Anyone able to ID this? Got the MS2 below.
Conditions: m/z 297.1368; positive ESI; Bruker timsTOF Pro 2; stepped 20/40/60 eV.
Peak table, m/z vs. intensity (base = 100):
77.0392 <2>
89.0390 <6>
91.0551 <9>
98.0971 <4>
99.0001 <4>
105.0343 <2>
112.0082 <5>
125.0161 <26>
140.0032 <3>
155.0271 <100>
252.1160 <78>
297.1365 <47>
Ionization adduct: [M+H]+. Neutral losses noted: CH3NO (formamide (or NH3 + CO)) to 252.1160. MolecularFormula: C15H21ClN2O2. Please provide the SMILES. COc1ccc(Cl)c(CN2CCCCC2(C)C(N)=O)c1.
